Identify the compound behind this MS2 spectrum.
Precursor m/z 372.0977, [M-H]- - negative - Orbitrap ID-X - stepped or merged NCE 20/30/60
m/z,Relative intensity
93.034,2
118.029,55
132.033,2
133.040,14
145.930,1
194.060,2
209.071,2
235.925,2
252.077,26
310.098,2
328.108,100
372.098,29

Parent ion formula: C21H14N3O4-
Main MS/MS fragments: 328.108 C20H14N3O2-, 252.077 C14H10N3O2-
Assigned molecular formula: C21H15N3O4
Superclass/class: Azoles / Triazoles
Detected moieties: carboxylic acid; phenol; benzene ring
Suggested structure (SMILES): O=C(O)c1ccc(-n2nc(-c3ccccc3O)nc2-c2ccccc2O)cc1
Record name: Deferasirox
